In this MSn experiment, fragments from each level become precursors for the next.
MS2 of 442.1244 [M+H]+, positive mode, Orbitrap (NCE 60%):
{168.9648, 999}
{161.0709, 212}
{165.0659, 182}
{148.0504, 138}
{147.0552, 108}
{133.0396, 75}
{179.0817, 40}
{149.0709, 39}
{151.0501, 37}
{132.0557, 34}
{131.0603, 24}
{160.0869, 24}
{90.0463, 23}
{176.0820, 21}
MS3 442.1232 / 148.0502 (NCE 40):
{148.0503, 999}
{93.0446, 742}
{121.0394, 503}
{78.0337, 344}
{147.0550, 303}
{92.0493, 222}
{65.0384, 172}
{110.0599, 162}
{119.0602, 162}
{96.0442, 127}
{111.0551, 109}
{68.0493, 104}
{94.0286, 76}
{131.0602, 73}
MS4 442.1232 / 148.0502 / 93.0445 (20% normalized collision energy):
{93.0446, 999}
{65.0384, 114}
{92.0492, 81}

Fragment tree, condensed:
C21H25BrN5O+, minus C14H19BrN2 gives C7H6N3O+, minus C2HNO gives C5H5N2+
Question: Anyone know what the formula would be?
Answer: C21H24BrN5O
Question: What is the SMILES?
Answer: CCc1noc(-c2cccnc2N2CCCN(Cc3ccc(Br)cc3)CC2)n1
Question: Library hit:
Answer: 1-[(4-BROMOPHENYL)METHYL]-4-[3-(3-ETHYL-1,2,4-OXADIAZOL-5-YL)PYRIDIN-2-YL]-1,4-DIAZEPANE
